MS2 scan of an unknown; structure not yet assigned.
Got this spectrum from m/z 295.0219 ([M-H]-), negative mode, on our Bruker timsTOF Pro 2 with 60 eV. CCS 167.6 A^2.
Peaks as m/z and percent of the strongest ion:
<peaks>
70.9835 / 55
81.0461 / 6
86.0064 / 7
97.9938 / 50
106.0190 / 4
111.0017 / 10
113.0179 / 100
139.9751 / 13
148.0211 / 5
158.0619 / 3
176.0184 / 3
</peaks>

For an [M-H]- ion, the uncharged species has mass 295.0219 + 1.0073 = 296.0292 Da.
Candidates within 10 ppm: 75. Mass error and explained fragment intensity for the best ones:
C10H6F2N6OS 0.0 ppm, 99%
C12H12N2O3S2 +0.8 ppm, 100%
C9H10F2N2O5S +4.5 ppm, 100%
Parsimony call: C12H12N2O3S2 (+0.8 ppm, RDBE 8) beats C9H10F2N2O5S, which covers the fragments equally but needs more heteroatom kinds.
Consistent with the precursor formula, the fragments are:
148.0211 C8H6NS-, loss of C4H5NO3S
113.0179 C4H5N2S-, loss of C8H6O3S
111.0017 C4H3N2S-, loss of C8H8O3S
86.0064 C3H4NS-, loss of C9H7NO3S
Verdict: CC(C(=O)NCc1nc(C(=O)O)cs1)c1cccs1 (formula C12H12N2O3S2).
